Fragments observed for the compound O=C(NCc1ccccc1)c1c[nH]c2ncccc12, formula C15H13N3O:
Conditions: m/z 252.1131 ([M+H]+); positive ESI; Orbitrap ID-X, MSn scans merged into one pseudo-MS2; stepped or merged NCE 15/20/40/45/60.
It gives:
[252.113,100](C15H14N3O+) [119.060,44](C7H7N2+) [91.054,40](C7H7+) [147.055,16](C8H7N2O+) [118.052,9](C7H6N2+) [65.038,5] [92.049,4] [110.060,3]
